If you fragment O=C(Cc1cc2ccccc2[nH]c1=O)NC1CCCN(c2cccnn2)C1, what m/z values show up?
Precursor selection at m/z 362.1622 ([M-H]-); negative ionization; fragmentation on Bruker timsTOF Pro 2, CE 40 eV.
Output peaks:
mz[130.066] = 2 "C9H8N-"
mz[158.061] = 100 "C10H8NO-"
mz[183.056] = 4 "C11H7N2O-"
mz[184.041] = 34 "C11H6NO2-"
mz[344.154] = 9 "C20H18N5O-"
Ion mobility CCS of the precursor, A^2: 187.6
